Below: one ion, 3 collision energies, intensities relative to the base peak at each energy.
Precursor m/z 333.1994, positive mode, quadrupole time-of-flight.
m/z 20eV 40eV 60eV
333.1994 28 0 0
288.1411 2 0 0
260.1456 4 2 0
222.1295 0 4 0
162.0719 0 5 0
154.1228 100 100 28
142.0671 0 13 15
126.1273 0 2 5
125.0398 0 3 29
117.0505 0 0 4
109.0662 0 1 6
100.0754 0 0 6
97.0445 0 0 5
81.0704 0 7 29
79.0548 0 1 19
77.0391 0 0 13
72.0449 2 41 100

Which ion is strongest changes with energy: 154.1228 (C9H16NO+) at the low end, 72.0449 (C3H6NO+) at the high end.
Ion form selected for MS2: [M+H]+. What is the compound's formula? C16H26F2N2O3. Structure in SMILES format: CN(C)C(=O)C1CCCC(NC(=O)C(F)(F)C2(O)CCCC2)C1. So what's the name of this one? 3-[2,2-difluoro-2-(1-hydroxycyclopentyl)acetamido]-N,N-dimethylcyclohexane-1-carboxamide.
